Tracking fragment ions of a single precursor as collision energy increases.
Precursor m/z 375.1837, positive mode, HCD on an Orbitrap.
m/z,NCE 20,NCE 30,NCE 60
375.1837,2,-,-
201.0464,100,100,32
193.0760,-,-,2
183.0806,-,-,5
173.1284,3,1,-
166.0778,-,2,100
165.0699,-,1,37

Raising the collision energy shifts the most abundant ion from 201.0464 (C13H10Cl+) to 166.0778 (C13H10+).
Q: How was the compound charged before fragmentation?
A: [M+H]+
Q: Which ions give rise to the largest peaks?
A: 201.0464 C13H10Cl+; 166.0778 C13H10+; 165.0699 C13H9+
Q: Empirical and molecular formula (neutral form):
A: C21H27ClN2O2
Q: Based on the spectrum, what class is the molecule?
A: Diphenylmethanes
Q: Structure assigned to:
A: hydroxyzine
Q: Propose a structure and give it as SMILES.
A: C(COCCO)N1CCN(C(c2ccccc2)c2ccc(Cl)cc2)CC1
